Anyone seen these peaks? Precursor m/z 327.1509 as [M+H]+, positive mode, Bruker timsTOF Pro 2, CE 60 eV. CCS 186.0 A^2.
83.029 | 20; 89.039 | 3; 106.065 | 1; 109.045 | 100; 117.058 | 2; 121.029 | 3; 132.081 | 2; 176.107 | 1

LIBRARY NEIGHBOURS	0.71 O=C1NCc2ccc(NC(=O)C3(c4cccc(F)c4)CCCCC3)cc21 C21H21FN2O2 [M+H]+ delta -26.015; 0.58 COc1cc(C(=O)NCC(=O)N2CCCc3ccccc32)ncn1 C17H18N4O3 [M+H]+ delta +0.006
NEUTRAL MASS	326.1431
CANDIDATE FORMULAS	C19H19FN2O2 (+1.7 ppm), C16H20F2N2O3 (-1.8 ppm), C18H24ClFO2 (-3.9 ppm), C14H19F5N2O (+5.7 ppm), C12H24FN2O5P (+9.0 ppm); 42 CHNOPSFCl formulas within 10 ppm
FORMULA	C19H19FN2O2
PRECURSOR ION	C19H20FN2O2+
FRAGMENTS	109.045 C7H6F+
SMILES	O=C(NCc1ccccc1F)c1ccc(N2CCCCC2=O)cc1
